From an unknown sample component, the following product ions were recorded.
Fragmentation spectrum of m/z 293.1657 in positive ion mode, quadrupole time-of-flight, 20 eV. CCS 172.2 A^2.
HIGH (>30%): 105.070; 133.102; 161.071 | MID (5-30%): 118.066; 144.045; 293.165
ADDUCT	[M+H]+
PRECURSOR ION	C19H21N2O+
FORMULA	C19H20N2O
RDBE	11
SMILES	CCC(NC(=O)c1c[nH]c2ccccc12)c1ccc(C)cc1
